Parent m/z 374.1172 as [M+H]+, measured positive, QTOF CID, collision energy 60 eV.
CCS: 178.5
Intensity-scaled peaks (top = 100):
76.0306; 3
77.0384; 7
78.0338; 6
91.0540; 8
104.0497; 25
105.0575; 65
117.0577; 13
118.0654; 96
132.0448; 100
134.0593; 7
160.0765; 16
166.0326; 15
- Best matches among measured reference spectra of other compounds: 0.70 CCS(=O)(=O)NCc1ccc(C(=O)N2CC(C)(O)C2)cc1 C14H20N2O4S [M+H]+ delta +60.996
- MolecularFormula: C18H19N3O4S
- Which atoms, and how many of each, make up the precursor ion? C18H20N3O4S+
- RDBE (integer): 11
- In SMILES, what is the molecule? CC(=O)N1CCc2ccc(S(=O)(=O)N(C)c3ccc(C(N)=O)cc3)cc21
- Known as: 4-(N-methyl-1-acetyl-2,3-dihydro-1H-indole-6-sulfonamido)benzamide
